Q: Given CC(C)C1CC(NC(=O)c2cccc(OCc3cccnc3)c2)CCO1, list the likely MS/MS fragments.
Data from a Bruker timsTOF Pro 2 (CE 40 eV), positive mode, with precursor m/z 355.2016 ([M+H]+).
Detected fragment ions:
{"Mz": [67.0547, 81.0702, 92.0501, 93.0578, 109.1020, 156.0815, 167.0733, 184.0760, 212.0711, 229.0971], "relInt": [6, 3, 17, 16, 11, 19, 2, 14, 100, 2], "annotation": ["C5H7+", "C6H9+", "C6H6N+", "C6H7N+", "C8H13+", "C11H10N+", "C12H9N+", "C12H10NO+", "C13H10NO2+", "C13H13N2O2+"]}
Ion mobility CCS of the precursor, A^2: 193.9
